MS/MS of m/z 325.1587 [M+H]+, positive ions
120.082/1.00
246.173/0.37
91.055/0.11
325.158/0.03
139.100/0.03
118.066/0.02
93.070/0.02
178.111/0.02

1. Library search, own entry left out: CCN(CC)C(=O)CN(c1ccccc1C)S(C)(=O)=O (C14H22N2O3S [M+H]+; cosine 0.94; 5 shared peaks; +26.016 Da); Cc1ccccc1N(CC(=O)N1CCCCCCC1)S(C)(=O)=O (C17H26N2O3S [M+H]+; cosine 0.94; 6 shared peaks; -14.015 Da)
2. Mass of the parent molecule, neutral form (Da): 324.1508
3. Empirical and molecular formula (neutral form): C16H24N2O3S
4. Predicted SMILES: Cc1ccccc1N(CC(=O)N(C)C1CCCC1)S(C)(=O)=O
5. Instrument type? Bruker timsTOF Pro 2
6. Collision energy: stepped 20/40/60 eV
7. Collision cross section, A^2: 170.4
